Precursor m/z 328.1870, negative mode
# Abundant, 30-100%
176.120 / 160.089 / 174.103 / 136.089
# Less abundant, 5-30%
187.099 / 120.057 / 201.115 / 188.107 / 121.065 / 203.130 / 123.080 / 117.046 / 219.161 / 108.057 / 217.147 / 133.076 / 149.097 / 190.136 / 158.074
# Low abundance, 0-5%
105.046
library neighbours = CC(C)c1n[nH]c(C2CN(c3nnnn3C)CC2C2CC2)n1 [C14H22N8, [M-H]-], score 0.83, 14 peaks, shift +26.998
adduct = [M-H]-
formula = C16H23N7O
smiles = C1CC1C1CN(C(=O)c2cnnn2C)CC1c1nc(C(C)C)n[nH]1
instrument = Bruker timsTOF Pro 2
collision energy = 60 eV
ccs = 192.6
